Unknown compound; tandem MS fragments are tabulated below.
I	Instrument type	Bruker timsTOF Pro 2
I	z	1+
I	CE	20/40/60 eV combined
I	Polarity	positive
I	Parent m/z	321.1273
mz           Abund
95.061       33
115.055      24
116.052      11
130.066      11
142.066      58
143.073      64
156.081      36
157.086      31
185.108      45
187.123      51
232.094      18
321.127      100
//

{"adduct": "[M+H]+", "formula": "C16H20N2O3S", "smiles": "CCN(Cc1ccc2ccccc2n1)C(=O)C(C)S(C)(=O)=O"}
